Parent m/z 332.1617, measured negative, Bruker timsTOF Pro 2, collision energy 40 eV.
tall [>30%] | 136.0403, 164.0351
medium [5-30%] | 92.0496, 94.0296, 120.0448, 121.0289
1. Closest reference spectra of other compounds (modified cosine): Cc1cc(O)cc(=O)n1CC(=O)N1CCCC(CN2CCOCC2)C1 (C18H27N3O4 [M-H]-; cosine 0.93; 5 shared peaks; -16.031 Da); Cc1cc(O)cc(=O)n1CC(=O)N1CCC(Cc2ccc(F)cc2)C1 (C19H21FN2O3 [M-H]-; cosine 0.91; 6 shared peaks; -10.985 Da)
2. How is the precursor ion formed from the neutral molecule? [M-H]-
3. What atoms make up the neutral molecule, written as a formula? C17H23N3O4
4. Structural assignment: Cc1cc(O)cc(=O)n1CC(=O)N1CCC2(CCN(C)C2=O)CC1
